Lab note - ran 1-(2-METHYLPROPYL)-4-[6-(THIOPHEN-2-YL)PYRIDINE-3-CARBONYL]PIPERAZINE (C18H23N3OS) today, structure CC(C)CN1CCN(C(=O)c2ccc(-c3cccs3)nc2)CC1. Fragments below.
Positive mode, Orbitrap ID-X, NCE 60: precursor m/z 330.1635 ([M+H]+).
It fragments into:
intense [30-100%]: 133.010,188.016
moderate [5-30%]: 160.021,178.032
faint [0-5%]: 116.049
